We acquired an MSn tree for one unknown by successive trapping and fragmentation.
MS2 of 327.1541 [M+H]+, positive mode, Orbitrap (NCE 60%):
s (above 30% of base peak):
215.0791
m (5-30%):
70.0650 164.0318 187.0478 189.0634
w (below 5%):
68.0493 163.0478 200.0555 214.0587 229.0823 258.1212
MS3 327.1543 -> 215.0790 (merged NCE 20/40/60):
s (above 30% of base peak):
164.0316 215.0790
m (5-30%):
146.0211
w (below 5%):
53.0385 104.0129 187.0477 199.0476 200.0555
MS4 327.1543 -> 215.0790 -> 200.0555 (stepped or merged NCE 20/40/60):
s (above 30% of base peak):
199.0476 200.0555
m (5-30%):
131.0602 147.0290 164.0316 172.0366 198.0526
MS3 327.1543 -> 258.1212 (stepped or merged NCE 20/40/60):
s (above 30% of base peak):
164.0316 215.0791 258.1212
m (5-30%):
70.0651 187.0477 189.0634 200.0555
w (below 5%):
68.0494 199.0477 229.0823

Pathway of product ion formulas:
C14H18F3N6+ -(C4H8N4)-> C10H10F3N2+ -(CH3)-> C9H7F3N2+
C14H18F3N6+ -(C2H3N3)-> C12H15F3N3+
What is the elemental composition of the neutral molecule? C14H17F3N6. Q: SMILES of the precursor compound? C1CN(CCn2ccnn2)CCN1c1ccc(C(F)(F)F)cn1.
